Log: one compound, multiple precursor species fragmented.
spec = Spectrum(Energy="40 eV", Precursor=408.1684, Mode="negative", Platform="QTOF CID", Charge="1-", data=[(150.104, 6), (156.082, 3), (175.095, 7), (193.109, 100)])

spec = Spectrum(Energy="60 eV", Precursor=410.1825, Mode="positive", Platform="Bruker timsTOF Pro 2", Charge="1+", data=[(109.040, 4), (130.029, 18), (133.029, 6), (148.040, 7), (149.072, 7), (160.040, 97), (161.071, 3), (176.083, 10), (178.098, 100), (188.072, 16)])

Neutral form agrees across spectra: 409.1757 from 408.1684 as [M-H]-, 409.1752 from 410.1825 as [M+H]+.
Suggest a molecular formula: C21H23N5O4. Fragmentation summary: from the [M+H]+ precursor, 188.072 C11H10NO2+, 178.098 C9H12N3O+, 176.083 C9H10N3O+, 160.040 C9H6NO2+, 130.029 C8H4NO+. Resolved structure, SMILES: NC(=O)c1cc(C2CCCN(C(=O)CCCN3C(=O)c4ccccc4C3=O)C2)n[nH]1.
